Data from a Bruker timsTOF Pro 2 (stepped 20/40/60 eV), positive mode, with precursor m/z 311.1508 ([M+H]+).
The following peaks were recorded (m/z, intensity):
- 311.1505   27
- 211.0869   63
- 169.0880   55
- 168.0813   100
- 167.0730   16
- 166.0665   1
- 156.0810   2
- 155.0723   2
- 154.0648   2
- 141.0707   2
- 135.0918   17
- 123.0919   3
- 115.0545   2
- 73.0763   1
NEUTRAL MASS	310.1430
PRECURSOR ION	C17H19N4O2+
FRAGMENTS	211.0869 C13H11N2O+; 169.0880 C12H11N+; 168.0813 C12H10N+; 167.0730 C12H9N+; 135.0918 C8H11N2+
FORMULA	C17H18N4O2
RDBE	11
GROUPS	lactam, urea, benzene ring, pyridine, piperazine
SMILES	O=C1CN(C(=O)NCc2ccc(-c3cccnc3)cc2)CCN1
NAME	3-oxo-N-{[4-(pyridin-3-yl)phenyl]methyl}piperazine-1-carboxamide
